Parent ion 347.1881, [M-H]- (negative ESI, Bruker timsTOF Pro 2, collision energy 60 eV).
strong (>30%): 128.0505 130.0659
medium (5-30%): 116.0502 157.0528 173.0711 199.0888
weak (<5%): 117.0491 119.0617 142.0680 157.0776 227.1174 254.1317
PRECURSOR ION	C21H23N4O-
FORMULA	C21H24N4O
SMILES	O=C(Cc1c[nH]c2ccccc12)NC1CCN(Cc2ccccn2)CC1
NAME	2-(1H-indol-3-yl)-N-{1-[(pyridin-2-yl)methyl]piperidin-4-yl}acetamide
